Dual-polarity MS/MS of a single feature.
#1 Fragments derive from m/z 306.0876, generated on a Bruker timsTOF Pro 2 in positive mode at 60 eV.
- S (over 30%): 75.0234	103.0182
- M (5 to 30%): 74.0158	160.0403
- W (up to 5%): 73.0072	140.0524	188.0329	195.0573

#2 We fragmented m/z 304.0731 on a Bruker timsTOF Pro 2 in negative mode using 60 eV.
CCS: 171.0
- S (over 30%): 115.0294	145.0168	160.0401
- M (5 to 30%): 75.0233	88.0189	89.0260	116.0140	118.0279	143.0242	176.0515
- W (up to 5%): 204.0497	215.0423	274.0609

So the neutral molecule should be 305.0803 from 306.0876 as [M+H]+, 305.0804 from 304.0731 as [M-H]-.
Composition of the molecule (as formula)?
C17H11N3O3
Key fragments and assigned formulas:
from the [M-H]- precursor, 176.0515 C13H6N-, 160.0401 C9H6NO2-, 145.0168 C8H3NO2-, 143.0242 C8H3N2O-, 115.0294 C7H3N2-
Canonical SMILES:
CN1C(=O)c2ccc(C(=O)Nc3ccc(C#N)cc3)cc2C1=O
